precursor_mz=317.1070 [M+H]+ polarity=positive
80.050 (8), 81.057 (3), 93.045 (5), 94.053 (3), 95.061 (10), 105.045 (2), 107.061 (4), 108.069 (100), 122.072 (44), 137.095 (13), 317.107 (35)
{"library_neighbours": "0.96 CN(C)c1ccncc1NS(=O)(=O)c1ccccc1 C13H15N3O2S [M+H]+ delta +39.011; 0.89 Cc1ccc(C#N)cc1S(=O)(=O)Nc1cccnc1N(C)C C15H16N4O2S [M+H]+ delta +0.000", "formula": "C15H16N4O2S", "fragments": "122.072 C6H8N3+; 108.069 C6H8N2+; 95.061 C5H7N2+; 93.045 C5H5N2+; 80.050 C5H6N+", "smiles": "Cc1cc(C#N)ccc1S(=O)(=O)Nc1cnccc1N(C)C", "instrument": "Bruker timsTOF Pro 2", "collision_energy": "stepped 20/40/60 eV", "ccs": "173.7"}
